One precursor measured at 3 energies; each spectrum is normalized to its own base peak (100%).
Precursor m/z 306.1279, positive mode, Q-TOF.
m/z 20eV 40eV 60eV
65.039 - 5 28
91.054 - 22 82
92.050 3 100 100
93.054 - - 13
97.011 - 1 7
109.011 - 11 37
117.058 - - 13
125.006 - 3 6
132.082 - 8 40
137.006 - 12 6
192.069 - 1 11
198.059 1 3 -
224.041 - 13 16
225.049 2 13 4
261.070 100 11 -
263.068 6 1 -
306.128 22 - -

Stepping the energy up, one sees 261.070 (C13H13N2O2S+) lose its lead to 92.050 (C6H6N+).
ADDUCT	[M+H]+
FRAGMENTS	261.070 C13H13N2O2S+; 137.006 C7H5OS+; 117.058 C8H7N+; 109.011 C6H5S+; 92.050 C6H6N+; 91.054 C7H7+
FORMULA	C15H19N3O2S
SMILES	CN(C)S(=O)(=O)c1ccccc1CNCc1ccccn1
